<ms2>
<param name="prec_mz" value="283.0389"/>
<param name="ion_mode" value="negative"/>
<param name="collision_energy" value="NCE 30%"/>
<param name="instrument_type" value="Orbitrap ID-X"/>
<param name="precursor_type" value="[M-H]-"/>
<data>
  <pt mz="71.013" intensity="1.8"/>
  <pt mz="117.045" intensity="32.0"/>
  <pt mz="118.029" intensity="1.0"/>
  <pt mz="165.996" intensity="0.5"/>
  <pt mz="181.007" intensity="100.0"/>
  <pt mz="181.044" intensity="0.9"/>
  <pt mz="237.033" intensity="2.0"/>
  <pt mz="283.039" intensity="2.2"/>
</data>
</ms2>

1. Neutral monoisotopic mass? 284.0467
2. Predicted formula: C11H12N2O5S
3. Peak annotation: 181.007 C7H5N2O2S-
4. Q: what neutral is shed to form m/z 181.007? C4H6O3
5. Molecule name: (2S)-4-(4-cyanobenzenesulfonamido)-2-hydroxybutanoic acid
6. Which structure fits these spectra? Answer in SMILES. N#Cc1ccc(S(=O)(=O)NCCC(O)C(=O)O)cc1
